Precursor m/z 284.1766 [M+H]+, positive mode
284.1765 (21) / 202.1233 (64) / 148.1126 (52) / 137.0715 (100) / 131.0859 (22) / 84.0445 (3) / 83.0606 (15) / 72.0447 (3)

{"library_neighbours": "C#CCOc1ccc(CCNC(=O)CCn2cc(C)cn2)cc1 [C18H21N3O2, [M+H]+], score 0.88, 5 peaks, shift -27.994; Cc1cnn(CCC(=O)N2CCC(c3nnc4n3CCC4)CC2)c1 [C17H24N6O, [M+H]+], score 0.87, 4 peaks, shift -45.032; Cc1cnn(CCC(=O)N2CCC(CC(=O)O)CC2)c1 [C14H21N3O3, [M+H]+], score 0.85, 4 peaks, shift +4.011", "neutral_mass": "283.1685", "candidate_formulas": "C17H21N3O (+3.0 ppm), C7H22FN9S (-3.4 ppm), C14H25N3OS (-8.9 ppm); 14 CHNOPSFCl formulas within 10 ppm", "formula": "C17H21N3O", "precursor_ion": "C17H22N3O+", "smiles": "Cc1cnn(CCC(=O)NCC2(c3ccccc3)CC2)c1", "instrument": "Bruker timsTOF Pro 2", "collision_energy": "20 eV", "ccs": "170.2"}
